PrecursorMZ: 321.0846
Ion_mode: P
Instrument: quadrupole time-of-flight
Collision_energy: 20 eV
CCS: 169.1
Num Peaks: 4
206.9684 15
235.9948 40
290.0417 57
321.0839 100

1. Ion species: [M+H]+
2. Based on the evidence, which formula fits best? C13H18ClFN2O2S
3. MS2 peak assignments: 290.0417 C12H14ClFNO2S+; 235.9948 C8H8ClFNO2S+; 206.9684 C7H5ClFO2S+
4. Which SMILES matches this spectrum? CNC1CCN(S(=O)(=O)c2cc(C)c(F)cc2Cl)CC1
